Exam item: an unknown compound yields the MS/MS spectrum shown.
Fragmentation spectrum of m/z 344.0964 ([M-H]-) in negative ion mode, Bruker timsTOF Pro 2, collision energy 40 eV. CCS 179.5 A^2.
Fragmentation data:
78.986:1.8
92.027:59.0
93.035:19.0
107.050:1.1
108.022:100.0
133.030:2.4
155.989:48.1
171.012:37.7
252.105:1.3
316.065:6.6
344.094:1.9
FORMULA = C18H19NO4S
SMILES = O=C(CS(=O)(=O)c1ccc(O)cc1)NC1(c2ccccc2)CCC1
